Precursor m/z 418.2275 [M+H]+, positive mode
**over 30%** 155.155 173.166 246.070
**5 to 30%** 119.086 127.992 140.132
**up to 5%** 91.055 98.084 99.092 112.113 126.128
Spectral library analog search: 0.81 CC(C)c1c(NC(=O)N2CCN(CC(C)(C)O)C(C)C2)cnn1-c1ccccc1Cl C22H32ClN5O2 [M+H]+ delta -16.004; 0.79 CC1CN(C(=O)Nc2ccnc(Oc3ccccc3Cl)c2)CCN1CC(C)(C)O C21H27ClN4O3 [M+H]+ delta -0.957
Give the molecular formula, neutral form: C21H31N5O2S
The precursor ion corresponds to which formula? C21H32N5O2S+
Give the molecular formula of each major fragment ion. 246.070 C12H12N3OS+, 173.166 C9H21N2O+, 155.155 C9H19N2+
Groups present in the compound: alcohol; tertiary amine; urea; benzene ring; piperazine
Q: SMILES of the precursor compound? CC1CN(CC(C)(C)O)CCN1C(=O)Nc1nnc(C(C)(C)c2ccccc2)s1
MS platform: Bruker timsTOF Pro 2
Collision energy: 40 eV
Collision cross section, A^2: 214.6
